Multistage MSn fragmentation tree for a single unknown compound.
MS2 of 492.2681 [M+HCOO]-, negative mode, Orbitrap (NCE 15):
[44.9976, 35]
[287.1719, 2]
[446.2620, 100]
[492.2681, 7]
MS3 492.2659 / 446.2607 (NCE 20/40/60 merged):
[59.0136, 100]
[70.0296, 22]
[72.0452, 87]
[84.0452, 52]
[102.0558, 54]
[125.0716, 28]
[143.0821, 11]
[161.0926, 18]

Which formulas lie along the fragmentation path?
C20H38N5O9-, minus CH2O2 gives C19H36N5O7-
FORMULA: C19H37N5O7
CLASS: Organic oxygen compounds > Organooxygen compounds > Carbohydrates and carbohydrate conjugates
NP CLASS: Carbohydrates; Polyols; Amino cyclitols
SMILES: CNC1C(O)C(OC2C(N)CC(N)C(OC3OC(CN)=CCC3N)C2O)OCC1(C)O
NAME: sisomicin
